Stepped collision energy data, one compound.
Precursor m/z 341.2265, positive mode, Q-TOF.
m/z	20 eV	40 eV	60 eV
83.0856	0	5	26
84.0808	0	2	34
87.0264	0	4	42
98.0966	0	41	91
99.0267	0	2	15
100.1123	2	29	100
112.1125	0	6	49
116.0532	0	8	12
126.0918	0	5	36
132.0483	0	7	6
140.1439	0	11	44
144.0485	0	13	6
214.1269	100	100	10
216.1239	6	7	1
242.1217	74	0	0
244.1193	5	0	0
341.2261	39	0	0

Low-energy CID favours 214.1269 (C11H20NOS+), whereas high-energy CID favours 100.1123 (C6H14N+).
adduct: [M+H]+
formula: C18H32N2O2S
smiles: CC1CCN(C(=O)CSC(C)(C)C(=O)N2CCC(C)C2C)C1C
